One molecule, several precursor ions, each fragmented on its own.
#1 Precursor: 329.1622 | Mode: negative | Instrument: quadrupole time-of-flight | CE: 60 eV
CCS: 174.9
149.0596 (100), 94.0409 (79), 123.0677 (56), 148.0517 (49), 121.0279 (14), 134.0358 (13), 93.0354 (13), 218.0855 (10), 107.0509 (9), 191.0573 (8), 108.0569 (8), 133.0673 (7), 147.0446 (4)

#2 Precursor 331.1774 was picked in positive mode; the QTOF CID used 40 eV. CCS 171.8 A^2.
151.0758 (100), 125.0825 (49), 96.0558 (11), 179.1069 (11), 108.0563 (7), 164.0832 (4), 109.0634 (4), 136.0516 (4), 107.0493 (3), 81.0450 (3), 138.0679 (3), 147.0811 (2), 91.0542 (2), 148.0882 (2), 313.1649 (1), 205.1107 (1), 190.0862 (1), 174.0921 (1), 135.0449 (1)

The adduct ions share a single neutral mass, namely 330.1695 from 329.1622 as [M-H]-; 330.1701 from 331.1774 as [M+H]+.
Write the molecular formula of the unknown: C17H22N4O3
Peak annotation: from the [M-H]- precursor, 149.0596 C9H9O2-; 148.0517 C7H6N3O-; 123.0677 C5H7N4-; 121.0279 C7H5O2-; 94.0409 C4H4N3-
Report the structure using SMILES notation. Nc1ccnc(CNC(=O)C(C)Cc2ccc(OC)c(OC)c2)n1
